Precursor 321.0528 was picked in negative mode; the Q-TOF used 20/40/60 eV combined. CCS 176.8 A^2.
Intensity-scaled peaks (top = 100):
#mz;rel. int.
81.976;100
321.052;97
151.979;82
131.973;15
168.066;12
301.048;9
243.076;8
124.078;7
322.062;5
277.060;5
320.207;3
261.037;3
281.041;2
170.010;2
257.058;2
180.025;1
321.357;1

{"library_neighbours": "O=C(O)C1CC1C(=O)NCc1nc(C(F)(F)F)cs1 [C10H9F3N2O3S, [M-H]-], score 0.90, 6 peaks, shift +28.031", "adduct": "[M-H]-", "candidate_formulas": "C12H13F3N2O3S (+0.6 ppm), C8H16ClFN2O8 (+6.7 ppm), C10H15FN4O3S2 (+9.7 ppm); 95 CHNOPSFCl formulas within 10 ppm", "formula": "C12H13F3N2O3S", "rdbe": "6", "smiles": "CCC(NC(=O)C1CC1C(=O)O)c1nc(C(F)(F)F)cs1"}
